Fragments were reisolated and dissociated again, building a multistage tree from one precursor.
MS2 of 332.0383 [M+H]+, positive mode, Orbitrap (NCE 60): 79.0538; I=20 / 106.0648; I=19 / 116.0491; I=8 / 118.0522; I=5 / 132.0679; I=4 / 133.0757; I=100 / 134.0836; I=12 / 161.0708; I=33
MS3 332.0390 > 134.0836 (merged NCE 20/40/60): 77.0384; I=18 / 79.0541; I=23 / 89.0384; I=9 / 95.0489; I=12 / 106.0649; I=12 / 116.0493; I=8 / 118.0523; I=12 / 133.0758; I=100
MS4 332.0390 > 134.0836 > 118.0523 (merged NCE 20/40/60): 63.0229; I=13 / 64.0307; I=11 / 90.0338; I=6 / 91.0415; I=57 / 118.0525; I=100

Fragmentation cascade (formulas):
C15H15BrN3O+ -(C7H5BrNO)-> C8H10N2+ -(CH4)-> C7H6N2+
1. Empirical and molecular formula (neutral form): C15H14BrN3O
2. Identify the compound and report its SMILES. O=C(Nc1ccccc1Br)c1ncnc2c1CCCC2
3. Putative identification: N-(2-Bromophenyl)-5,6,7,8-tetrahydroquinazoline-4-carboxamide
